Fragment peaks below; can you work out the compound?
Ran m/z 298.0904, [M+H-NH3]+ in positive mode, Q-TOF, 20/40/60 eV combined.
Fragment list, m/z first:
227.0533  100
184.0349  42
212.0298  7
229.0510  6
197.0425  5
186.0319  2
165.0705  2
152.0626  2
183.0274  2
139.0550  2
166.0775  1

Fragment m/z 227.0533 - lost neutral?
C3H5NO
Neutral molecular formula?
C17H18N2O2S
What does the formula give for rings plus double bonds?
10
Annotation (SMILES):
Cc1ccc(C(=O)NC(C)C(N)=O)c(Sc2ccccc2)c1
